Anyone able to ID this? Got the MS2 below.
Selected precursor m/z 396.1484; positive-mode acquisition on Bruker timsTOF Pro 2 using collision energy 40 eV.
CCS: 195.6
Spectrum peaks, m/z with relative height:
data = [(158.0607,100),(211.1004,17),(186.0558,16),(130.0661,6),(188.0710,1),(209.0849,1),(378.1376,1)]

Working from [M+H]+: M = 396.1484 - 1.0073 = 395.1411 Da.
Mass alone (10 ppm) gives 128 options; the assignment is C22H22ClN3O2, error +2.7 ppm, RDBE 13.
Explaining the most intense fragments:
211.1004 C11H16ClN2+, loss of C11H7NO2
186.0558 C11H8NO2+, loss of C11H15ClN2
158.0607 C10H8NO+, loss of C12H15ClN2O
130.0661 C9H8N+, loss of C13H15ClN2O2
Substructure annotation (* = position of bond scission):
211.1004 *Nc1cc(Cl)ccc1N1CCCCC1
186.0558 *C(=O)Cc1cc2ccccc2[nH]c1=O
158.0607 *Cc1cc2ccccc2[nH]c1=O
Best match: C(=O)(Cc1cc2ccccc2[nH]c1=O)Nc1cc(Cl)ccc1N1CCCCC1 [C22H22ClN3O2]
